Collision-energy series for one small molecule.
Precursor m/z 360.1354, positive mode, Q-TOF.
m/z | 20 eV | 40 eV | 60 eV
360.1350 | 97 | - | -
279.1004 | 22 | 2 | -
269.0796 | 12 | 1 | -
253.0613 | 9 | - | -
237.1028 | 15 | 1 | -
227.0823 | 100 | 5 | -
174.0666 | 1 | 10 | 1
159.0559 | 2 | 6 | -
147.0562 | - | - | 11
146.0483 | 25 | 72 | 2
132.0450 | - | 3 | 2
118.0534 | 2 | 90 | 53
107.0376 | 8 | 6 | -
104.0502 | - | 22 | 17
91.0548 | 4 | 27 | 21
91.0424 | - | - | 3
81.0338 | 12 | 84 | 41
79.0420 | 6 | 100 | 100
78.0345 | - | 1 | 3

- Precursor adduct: [M+H]+
- Top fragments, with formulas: 269.0796 C14H11N3O3+, 237.1028 C15H13N2O+, 147.0562 C8H7N2O+, 146.0483 C8H6N2O+, 118.0534 C7H6N2+, 104.0502 C7H6N+, 91.0548 C7H7+, 81.0338 C5H5O+
- Empirical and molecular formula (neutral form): C21H17N3O3
- SMILES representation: O=C(c1cc(-c2ccncc2)on1)N(Cc1ccccc1)Cc1ccco1
